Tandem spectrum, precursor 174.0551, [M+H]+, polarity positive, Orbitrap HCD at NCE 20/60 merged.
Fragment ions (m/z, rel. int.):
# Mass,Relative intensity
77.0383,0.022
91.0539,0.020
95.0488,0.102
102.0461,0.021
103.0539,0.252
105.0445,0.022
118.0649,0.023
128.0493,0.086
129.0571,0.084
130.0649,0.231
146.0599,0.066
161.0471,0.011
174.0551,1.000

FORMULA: C10H7NO2
SMILES: O=C(O)c1ccc2cnccc2c1
NAME: Isoquinoline-6-carboxylic acid
